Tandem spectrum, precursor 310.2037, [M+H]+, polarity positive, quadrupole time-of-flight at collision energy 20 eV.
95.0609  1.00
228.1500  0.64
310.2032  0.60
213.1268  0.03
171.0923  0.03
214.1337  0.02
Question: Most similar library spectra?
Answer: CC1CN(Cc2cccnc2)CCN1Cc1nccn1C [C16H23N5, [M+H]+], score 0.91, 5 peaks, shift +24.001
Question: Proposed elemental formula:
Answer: C18H23N5
Question: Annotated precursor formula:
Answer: C18H24N5+
Question: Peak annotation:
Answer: 228.1500 C14H18N3+; 95.0609 C5H7N2+
Question: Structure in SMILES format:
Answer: CC1CN(Cc2ccc(C#N)cc2)CCN1Cc1nccn1C
